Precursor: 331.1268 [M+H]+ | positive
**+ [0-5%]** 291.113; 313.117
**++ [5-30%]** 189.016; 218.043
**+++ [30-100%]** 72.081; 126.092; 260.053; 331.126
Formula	C15H17F3N2O3
Fragments	260.053 C11H9F3NO3+; 218.043 C9H7F3NO2+; 189.016 C8H4F3O2+; 126.092 C7H12NO+; 72.081 C4H10N+
Groups	amide, benzene ring, pyrrolidine, aryl fluoride
Smiles	O=C(NCCC(=O)N1CCCC1)c1ccc(F)cc1OC(F)F
Instrument	Bruker timsTOF Pro 2
Collision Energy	20 eV
Ccs	172.3
